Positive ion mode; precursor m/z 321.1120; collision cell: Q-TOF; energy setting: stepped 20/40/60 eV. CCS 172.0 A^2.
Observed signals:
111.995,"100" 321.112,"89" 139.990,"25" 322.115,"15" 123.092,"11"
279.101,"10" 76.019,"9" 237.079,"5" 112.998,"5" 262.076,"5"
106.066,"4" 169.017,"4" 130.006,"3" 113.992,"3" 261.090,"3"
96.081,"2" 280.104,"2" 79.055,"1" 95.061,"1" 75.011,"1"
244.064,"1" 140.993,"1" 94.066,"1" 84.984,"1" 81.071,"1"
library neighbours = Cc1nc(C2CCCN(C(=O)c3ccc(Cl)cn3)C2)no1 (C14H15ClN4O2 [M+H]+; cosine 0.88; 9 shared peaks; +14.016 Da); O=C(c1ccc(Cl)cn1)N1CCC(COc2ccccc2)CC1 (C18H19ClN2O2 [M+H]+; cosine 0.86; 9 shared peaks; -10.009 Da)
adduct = [M+H]+
neutral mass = 320.1040
formula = C15H17ClN4O2
fragments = 279.101 C13H16ClN4O+, 237.079 C12H14ClN2O+, 169.017 C7H6ClN2O+, 139.990 C6H3ClNO+, 123.092 C7H11N2+, 111.995 C5H3ClN+, 106.066 C7H8N+, 76.019 C5H2N+
smiles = Cc1nc(CC2CCCN(C(=O)c3ccc(Cl)cn3)C2)no1
